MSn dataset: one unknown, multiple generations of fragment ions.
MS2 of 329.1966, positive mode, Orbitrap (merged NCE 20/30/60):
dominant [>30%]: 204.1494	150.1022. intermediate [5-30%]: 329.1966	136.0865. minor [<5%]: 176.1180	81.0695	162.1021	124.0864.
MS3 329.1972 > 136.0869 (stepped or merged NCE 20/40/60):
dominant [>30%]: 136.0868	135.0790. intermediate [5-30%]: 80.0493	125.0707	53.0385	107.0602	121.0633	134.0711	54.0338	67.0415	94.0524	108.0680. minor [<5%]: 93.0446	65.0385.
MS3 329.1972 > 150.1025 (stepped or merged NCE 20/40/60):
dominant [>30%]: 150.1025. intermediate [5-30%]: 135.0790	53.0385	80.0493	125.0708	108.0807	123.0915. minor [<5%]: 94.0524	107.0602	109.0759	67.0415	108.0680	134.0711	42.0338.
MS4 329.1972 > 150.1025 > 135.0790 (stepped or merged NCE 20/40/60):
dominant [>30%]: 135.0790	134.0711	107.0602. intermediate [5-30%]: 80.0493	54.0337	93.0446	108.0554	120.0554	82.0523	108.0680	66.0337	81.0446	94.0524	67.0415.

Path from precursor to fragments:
C18H25N4O2+ -(C11H15NO2)-> C7H10N3+
C18H25N4O2+ -(C10H13NO2)-> C8H12N3+ -(CH3)-> C7H9N3+
1. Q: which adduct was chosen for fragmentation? [M+H]+
2. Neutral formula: C18H24N4O2
3. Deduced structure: CCc1cnc(N2CCCC(COc3cccc(OC)n3)C2)nc1
4. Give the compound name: 5-ethyl-2-(3-{[(6-methoxypyridin-2-yl)oxy]methyl}piperidin-1-yl)pyrimidine
